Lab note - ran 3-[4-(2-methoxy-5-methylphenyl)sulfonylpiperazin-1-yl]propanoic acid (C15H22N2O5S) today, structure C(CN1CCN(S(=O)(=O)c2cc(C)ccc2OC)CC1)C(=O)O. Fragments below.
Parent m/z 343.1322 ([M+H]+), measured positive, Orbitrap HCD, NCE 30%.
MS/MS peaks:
283.1113; 999 / 256.0614; 278 / 99.0913; 253 / 115.0624; 155 / 343.1319; 104 / 135.0802; 102 / 116.0703; 82 / 97.0757; 76 / 158.1046; 52 / 157.0969; 49 / 57.0571; 33 / 113.1069; 24
